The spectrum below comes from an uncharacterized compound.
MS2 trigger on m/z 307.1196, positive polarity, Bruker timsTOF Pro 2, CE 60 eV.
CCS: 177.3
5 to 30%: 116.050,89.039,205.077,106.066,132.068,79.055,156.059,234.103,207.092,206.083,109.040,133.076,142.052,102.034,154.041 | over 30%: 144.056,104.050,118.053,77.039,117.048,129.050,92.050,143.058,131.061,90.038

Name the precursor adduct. [M+H]+. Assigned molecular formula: C17H14N4O2. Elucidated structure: Cn1cc(C=Cc2nc(-c3ccccc3)ncc2C(=O)O)cn1. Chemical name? 4-[2-(1-methyl-1H-pyrazol-4-yl)ethenyl]-2-phenylpyrimidine-5-carboxylic acid.
